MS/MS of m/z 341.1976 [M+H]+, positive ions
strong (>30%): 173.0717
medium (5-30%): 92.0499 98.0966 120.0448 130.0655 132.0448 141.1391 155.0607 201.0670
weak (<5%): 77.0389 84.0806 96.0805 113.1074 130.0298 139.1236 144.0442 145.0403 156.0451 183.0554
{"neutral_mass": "340.1899", "formula": "C19H24N4O2", "precursor_ion": "C19H25N4O2+", "fragments": "201.0670 C11H9N2O2+, 173.0717 C10H9N2O+, 155.0607 C10H7N2+", "groups": "amide; tertiary amine; benzene ring; pyrrolidine; pyrimidine", "smiles": "O=C(CCc1nc2ccccc2c(=O)[nH]1)N1CCCN2CCCC2C1", "instrument": "Bruker timsTOF Pro 2", "collision_energy": "60 eV", "ccs": "176.4"}
